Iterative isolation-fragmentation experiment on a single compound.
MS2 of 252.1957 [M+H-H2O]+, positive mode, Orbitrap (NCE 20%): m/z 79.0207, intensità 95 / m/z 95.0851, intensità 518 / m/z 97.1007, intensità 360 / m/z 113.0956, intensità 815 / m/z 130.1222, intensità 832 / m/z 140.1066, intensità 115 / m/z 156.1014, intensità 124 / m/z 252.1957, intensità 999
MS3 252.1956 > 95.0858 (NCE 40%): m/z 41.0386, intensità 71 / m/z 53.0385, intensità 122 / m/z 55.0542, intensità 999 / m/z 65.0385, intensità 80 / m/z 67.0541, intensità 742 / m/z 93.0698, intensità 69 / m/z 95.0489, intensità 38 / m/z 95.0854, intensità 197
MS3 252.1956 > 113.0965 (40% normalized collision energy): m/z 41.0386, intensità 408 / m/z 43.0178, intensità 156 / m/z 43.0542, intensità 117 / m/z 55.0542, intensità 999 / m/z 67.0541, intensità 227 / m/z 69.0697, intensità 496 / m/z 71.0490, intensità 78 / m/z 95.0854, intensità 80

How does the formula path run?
C15H26NO2+ -(C8H15NO2)-> C7H11+
C15H26NO2+ -(C8H13NO)-> C7H13O+
Q: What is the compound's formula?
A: C15H27NO3
Q: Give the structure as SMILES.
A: CC(NC(=O)CC1(O)CCCCC1)C1CCOCC1
